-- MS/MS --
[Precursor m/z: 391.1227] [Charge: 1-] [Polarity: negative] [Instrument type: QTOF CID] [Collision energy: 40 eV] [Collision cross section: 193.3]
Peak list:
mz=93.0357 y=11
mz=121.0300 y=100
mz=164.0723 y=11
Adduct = [M-H]-
Candidate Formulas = C20H22ClFN2O3 (-0.8 ppm), C16H20F4N4OS (+1.5 ppm), C29H16N2 (-3.5 ppm); 148 CHNOPSFCl formulas within 10 ppm
Formula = C20H22ClFN2O3
Rdbe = 10
Smiles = c1c(O)ccc2c1OCCN(C(=O)NCC(C)(C)c1ccc(F)cc1Cl)C2
